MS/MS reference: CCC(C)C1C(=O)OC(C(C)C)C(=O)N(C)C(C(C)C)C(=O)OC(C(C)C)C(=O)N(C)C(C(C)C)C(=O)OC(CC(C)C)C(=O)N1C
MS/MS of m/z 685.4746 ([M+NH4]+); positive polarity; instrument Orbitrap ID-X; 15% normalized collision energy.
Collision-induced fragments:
below 5%: 214.144. 5-30%: 685.474,228.160,196.133. above 30% of base peak: 668.449 [C35H62N3O9+],210.149.
